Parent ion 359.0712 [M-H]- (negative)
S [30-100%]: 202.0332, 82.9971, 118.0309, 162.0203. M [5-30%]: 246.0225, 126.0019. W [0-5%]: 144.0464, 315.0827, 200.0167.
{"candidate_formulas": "C17H13F5O3 (0.0 ppm), C17H16N2O5S (+1.3 ppm), C16H21ClO5S (-3.7 ppm), C10H18F6N2OS2 (+5.6 ppm), C9H18ClF5N4OS (-7.0 ppm); 137 CHNOPSFCl formulas within 10 ppm", "formula": "C17H16N2O5S", "smiles": "O=C(Nc1cccc(C(=O)N2CCOCC2C(=O)O)c1)c1cccs1", "instrument": "Bruker timsTOF Pro 2", "collision_energy": "40 eV", "ccs": "182.6"}
